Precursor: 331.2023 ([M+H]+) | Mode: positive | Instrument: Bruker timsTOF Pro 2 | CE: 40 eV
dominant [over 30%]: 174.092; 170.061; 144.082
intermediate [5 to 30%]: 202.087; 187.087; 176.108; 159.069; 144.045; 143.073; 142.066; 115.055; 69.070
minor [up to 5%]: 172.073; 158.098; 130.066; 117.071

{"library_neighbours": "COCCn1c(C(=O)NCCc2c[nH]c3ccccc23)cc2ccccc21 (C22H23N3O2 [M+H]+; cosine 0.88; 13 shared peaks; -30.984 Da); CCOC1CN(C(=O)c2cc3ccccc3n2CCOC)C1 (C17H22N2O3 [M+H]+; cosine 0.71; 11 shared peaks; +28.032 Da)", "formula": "C19H26N2O3", "fragments": "202.087 C12H12NO2+; 187.087 C11H11N2O+; 174.092 C11H12NO+; 170.061 C11H8NO+; 144.082 C10H10N+; 144.045 C9H6NO+; 143.073 C10H9N+; 142.066 C10H8N+", "rdbe": "8", "smiles": "c1ccc2cc(C(=O)NC3CC(C)OC(C)C3)n(CCOC)c2c1", "name": "N-(2,6-dimethyloxan-4-yl)-1-(2-methoxyethyl)-1H-indole-2-carboxamide"}
